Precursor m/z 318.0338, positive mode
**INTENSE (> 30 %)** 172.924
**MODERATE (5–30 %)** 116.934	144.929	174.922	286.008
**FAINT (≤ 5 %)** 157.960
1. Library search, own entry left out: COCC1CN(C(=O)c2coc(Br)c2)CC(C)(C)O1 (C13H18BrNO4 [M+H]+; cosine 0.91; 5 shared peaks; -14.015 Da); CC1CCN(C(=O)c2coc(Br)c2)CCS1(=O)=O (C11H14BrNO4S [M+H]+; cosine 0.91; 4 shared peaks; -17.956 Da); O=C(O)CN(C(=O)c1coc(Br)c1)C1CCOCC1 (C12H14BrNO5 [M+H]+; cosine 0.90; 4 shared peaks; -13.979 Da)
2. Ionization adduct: [M+H]+
3. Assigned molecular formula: C12H16BrNO4
4. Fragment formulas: 286.008 C11H13BrNO3+; 172.924 C5H2BrO2+; 157.960 C5H5BrN+; 144.929 C4H2BrO+; 116.934 C3H2Br+
5. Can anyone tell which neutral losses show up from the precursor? CH4O (methanol) to 286.008
6. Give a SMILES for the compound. COCC1CC(OC)CN1C(=O)c1coc(Br)c1
7. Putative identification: (2S,4S)-1-(5-bromofuran-3-carbonyl)-4-methoxy-2-(methoxymethyl)pyrrolidine
8. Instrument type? Bruker timsTOF Pro 2
9. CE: 40 eV
10. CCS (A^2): 160.6
